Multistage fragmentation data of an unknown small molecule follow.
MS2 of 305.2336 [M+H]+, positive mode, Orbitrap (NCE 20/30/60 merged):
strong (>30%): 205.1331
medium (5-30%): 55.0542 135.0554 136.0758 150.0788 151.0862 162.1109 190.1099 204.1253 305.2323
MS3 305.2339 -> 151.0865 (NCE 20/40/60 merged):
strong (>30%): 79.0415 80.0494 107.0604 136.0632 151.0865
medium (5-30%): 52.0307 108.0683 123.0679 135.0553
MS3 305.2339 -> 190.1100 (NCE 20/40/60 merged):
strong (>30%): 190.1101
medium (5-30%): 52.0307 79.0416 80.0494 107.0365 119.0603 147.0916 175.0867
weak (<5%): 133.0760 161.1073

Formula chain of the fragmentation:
C17H29N4O+ -(C9H18N2)-> C8H11N2O+
C17H29N4O+ -(C6H15N2)-> C11H14N2O+
Which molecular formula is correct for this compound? C17H28N4O. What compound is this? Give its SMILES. COc1cc(N2CCC(N3CCN(C)CC3)CC2)ccc1N.
